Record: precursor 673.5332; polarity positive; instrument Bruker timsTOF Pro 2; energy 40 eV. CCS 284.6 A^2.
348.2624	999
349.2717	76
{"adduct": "[2M+Na]+", "neutral_mass": "325.2729", "formula": "C18H35N3O2", "precursor_ion": "C36H70N6NaO4+"}
